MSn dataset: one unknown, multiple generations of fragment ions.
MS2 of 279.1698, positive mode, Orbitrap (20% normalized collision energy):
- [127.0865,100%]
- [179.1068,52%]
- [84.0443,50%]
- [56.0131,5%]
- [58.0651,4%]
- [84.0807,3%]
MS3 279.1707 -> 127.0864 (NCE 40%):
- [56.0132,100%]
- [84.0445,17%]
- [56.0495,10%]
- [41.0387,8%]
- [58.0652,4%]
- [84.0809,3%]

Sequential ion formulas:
C15H23N2O3+ -(C9H12O2)-> C6H11N2O+
- What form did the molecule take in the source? [M+H]+
- Molecular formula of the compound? C15H22N2O3
- Which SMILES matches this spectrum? COc1cc(C)c(C(C)NC(=O)N2CCC2)cc1OC
